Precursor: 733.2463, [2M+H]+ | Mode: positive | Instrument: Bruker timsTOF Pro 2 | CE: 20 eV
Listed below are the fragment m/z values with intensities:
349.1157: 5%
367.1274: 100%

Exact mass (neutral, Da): 366.1191. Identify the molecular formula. C18H17F3N2O3. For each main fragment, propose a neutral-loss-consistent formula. 349.1157 C18H16F3N2O2+. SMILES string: Cc1oc(-c2cccc(C(F)(F)F)c2)nc1C(=O)N1CC(O)C2(CC2)C1.
